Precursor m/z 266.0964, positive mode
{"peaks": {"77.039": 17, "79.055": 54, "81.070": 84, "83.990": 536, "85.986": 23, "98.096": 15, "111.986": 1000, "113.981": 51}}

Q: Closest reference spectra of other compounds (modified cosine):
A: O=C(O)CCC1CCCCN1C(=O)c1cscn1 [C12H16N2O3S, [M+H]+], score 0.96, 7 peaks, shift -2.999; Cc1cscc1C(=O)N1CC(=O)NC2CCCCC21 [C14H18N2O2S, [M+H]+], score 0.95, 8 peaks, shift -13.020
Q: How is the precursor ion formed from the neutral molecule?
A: [M+H]+
Q: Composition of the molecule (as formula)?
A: C12H15N3O2S
Q: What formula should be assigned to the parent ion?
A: C12H16N3O2S+
Q: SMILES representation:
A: O=C1CN(C(=O)c2cscn2)C2CCCCC2N1
Q: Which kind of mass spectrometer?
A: Bruker timsTOF Pro 2
Q: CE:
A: 60 eV
Q: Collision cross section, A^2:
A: 157.8
